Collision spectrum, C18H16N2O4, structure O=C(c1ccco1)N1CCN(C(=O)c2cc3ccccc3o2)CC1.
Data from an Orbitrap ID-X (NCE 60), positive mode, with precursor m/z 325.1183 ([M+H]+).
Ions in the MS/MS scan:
ProductMz: 89.0382 95.0124 145.0280
I: 0.206 0.438 1.000
ion: [C7H5+] [C5H3O2+] [C9H5O2+]
